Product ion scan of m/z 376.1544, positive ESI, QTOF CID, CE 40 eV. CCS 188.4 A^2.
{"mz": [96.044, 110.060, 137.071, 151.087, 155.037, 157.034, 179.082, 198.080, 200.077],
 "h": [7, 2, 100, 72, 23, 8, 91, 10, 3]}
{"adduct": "[M+H]+", "formula": "C18H22ClN5O2", "smiles": "C(Cc1c(C)nc(C)[nH]c1=O)C(=O)N1CCN(c2ccc(Cl)cn2)CC1", "name": "5-{3-[4-(5-chloropyridin-2-yl)piperazin-1-yl]-3-oxopropyl}-2,6-dimethyl-3,4-dihydropyrimidin-4-one"}
